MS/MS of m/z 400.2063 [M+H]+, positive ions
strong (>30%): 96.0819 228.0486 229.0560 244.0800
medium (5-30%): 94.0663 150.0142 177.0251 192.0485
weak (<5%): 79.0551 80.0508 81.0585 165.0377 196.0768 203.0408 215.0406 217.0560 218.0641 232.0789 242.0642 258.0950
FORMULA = C22H29N3O2S
PRECURSOR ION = C22H30N3O2S+
SMILES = COc1ccccc1-c1csc(C2CCN(CC(=O)NC3CCCC3)CC2)n1
INSTRUMENT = Bruker timsTOF Pro 2
COLLISION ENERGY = 60 eV
CCS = 194.8
